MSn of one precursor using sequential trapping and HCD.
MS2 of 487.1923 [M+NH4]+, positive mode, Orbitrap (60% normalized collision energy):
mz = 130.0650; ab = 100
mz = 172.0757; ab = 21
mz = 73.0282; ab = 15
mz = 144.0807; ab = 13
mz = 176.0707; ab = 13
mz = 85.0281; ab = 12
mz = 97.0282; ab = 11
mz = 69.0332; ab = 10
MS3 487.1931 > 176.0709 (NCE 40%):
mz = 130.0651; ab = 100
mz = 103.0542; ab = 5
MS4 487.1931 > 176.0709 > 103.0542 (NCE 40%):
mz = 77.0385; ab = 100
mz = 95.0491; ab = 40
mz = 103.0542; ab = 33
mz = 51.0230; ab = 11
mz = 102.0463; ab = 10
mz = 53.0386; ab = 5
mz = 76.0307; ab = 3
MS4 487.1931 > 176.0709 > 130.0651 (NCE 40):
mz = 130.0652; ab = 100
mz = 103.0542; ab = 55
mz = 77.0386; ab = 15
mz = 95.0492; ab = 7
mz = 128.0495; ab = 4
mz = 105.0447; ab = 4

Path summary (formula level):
C21H31N2O11+ -(C11H21NO9)-> C10H10NO2+ -(CH2O2)-> C9H8N+
Formula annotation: C21H27NO11. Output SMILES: O=C(O)Cc1cn(C2OCC(O)C(O)C2OC2OC(CO)C(O)C(O)C2O)c2ccccc12.
